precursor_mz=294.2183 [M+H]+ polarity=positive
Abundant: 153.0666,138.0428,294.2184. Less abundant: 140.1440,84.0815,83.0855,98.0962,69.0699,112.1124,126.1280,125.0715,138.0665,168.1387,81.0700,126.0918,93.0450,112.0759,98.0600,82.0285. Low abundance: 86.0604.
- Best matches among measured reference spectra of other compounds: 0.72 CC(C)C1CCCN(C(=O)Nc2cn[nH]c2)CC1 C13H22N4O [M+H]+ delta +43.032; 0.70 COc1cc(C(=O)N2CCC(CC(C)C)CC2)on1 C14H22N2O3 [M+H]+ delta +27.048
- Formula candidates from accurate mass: C16H27N3O2 (+2.4 ppm), C14H32NO3P (-3.3 ppm), C13H31N3O2S (-9.1 ppm); 9 CHNOPSFCl formulas within 10 ppm
- What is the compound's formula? C16H27N3O2
- Major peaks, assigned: 153.0666 C7H9N2O2+; 140.1440 C9H18N+; 138.0428 C6H6N2O2+
- Any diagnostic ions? 84.0815 = tetrahydropyridinium (piperidine type)
- Write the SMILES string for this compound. CCCC1(C)CCCN(C(=O)c2c(C)nn(C)c2OC)C1
- Instrument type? Bruker timsTOF Pro 2
- Energy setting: 40 eV
- CCS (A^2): 172.4
